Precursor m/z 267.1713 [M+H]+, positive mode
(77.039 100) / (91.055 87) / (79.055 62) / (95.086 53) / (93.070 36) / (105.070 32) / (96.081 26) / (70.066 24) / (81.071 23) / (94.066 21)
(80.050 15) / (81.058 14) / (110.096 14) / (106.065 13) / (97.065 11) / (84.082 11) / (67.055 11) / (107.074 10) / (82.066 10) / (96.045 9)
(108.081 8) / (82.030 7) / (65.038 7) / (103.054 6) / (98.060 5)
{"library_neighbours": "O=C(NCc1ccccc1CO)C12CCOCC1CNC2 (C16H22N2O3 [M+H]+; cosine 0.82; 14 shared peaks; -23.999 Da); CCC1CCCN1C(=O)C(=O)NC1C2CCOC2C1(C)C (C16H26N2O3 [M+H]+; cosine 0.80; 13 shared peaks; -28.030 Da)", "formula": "C14H22N2O3", "smiles": "O=C(NC1C2COCC21)N1CCC(C2CCOC2)C1", "instrument": "Bruker timsTOF Pro 2", "collision_energy": "60 eV", "ccs": "163.6"}
